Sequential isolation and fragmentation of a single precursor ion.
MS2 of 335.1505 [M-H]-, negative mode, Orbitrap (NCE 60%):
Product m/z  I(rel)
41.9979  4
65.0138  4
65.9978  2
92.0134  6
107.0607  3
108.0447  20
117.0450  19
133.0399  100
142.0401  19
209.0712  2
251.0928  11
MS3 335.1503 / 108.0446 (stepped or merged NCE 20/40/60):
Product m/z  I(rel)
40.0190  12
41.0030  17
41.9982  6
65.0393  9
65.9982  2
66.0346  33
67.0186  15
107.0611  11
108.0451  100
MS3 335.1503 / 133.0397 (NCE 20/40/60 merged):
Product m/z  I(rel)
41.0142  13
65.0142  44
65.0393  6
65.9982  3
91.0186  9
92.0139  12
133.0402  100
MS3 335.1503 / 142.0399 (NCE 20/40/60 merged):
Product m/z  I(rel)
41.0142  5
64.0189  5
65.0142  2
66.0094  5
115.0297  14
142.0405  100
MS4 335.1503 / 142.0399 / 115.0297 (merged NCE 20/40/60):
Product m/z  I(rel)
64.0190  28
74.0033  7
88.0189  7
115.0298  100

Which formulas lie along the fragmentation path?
C19H19N4O2-, minus C13H13N3O gives C6H6NO-
{"formula": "C19H20N4O2", "smiles": "Oc1cccc(Nc2nc(NCC3CCCO3)c3ccccc3n2)c1", "name": "GNF-Pf-2034"}
